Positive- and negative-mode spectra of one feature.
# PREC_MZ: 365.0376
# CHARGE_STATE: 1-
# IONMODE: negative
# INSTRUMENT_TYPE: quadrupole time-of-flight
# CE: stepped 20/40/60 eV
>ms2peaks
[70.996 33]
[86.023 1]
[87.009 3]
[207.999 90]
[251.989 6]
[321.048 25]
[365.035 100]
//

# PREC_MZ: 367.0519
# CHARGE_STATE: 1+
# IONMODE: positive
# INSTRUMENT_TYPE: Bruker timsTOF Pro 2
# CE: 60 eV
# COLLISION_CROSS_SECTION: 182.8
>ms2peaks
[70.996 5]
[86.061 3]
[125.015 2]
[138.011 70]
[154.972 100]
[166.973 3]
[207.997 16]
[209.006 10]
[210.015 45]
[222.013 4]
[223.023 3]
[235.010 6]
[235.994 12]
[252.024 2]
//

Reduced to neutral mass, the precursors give 366.0449 from 365.0376 as [M-H]-, 366.0446 from 367.0519 as [M+H]+.
Q: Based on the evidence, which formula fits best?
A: C16H15ClN2O4S
Q: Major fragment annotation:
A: from the [M-H]- precursor, 321.048 C15H14ClN2O2S-, 207.999 C10H7ClNS-, 87.009 C3H3O3-
Q: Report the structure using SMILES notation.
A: C1(C(=O)O)CN(C(=O)c2sc(-c3cccc(Cl)c3)nc2C)CCO1
Q: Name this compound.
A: 4-[2-(3-chlorophenyl)-4-methyl-1,3-thiazole-5-carbonyl]morpholine-2-carboxylic acid
